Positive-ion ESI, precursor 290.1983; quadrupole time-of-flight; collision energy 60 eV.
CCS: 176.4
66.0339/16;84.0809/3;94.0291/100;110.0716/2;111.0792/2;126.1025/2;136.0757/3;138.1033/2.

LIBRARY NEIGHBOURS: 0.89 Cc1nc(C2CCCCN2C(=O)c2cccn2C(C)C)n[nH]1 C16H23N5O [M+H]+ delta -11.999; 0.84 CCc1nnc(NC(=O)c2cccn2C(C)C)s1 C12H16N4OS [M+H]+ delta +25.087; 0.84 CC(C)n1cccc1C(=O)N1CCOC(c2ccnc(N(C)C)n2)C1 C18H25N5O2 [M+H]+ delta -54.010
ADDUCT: [M+H]+
NEUTRAL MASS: 289.1903
FORMULA: C15H23N5O
FRAGMENTS: 136.0757 C8H10NO+; 94.0291 C5H4NO+; 66.0339 C4H4N+
SMILES: CC(C)c1nnc(CNC(=O)c2cccn2C(C)C)n1C
